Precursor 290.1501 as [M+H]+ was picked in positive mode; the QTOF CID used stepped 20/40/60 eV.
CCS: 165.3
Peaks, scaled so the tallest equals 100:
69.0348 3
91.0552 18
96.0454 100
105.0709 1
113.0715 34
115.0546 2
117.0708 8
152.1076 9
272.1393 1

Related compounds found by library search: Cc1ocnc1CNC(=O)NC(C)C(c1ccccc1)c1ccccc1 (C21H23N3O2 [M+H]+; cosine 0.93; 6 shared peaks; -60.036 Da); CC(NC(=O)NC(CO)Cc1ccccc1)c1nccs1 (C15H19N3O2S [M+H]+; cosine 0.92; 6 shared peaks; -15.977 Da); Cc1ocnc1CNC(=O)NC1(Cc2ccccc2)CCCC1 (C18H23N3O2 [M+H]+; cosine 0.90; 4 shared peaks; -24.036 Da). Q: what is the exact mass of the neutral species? 289.1426. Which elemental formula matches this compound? C15H19N3O3. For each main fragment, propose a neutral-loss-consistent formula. 113.0715 C5H9N2O+; 96.0454 C5H6NO+; 91.0552 C7H7+. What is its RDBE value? 8. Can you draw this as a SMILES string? Cc1ocnc1CNC(=O)NC(CO)Cc1ccccc1.
